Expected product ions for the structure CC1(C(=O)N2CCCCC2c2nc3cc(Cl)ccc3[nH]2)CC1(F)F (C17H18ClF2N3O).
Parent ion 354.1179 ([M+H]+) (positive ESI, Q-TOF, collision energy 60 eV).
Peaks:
91.0356 (100, C4H5F2+), 71.0294 (36, C4H4F+), 153.0222 (32), 84.0810 (25, C5H10N+), 165.0224 (22), 191.0376 (20, C10H8ClN2+), 219.0691 (20), 203.0375 (19, C11H8ClN2+), 192.0384 (15), 190.0299 (14), 154.1031 (13, C9H13FN+), 119.0308 (13, C5H5F2O+)
CCS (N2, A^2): 179.7
